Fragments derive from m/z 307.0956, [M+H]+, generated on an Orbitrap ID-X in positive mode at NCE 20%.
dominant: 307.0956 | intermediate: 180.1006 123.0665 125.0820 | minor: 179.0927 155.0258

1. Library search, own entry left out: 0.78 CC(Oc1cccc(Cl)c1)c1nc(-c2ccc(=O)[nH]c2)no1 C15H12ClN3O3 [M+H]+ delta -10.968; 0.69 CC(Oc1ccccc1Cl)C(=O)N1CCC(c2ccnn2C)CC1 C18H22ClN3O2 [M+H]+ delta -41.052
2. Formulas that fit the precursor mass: C14H15ClN4O2 (-0.1 ppm), C14H14F4O3 (+1.4 ppm), C12H11FN6O3 (+2.1 ppm); 32 CHNOPSFCl formulas within 5 ppm
3. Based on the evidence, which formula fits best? C14H15ClN4O2
4. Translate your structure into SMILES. CC(Oc1cccc(Cl)c1)C(=O)N1CCn2cnnc2C1
5. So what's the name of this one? 2-(3-CHLOROPHENOXY)-1-{5H,6H,7H,8H-[1,2,4]TRIAZOLO[4,3-A]PYRAZIN-7-YL}PROPAN-1-ONE
